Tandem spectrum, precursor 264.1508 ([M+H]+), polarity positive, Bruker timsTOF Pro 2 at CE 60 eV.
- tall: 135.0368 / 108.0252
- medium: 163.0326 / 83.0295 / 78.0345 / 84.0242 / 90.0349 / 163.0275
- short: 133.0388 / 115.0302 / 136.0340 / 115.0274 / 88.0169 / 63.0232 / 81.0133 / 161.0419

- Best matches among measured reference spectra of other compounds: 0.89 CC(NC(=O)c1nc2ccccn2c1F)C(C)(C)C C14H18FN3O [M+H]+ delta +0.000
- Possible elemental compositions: C14H18FN3O (+0.5 ppm), C11H19F2N3O2 (-3.8 ppm), C9H18F5N3 (+5.5 ppm), C7H15F2N9 (+6.4 ppm), C13H23ClFNO (-6.4 ppm); 10 CHNOPSFCl formulas within 10 ppm
- From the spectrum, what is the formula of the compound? C14H18FN3O
- Precursor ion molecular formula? C14H19FN3O+
- Peak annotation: 163.0326 C8H4FN2O+; 135.0368 C7H4FN2+
- Structural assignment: c12ccccn1c(F)c(C(=O)NC(C)(CC)CC)n2
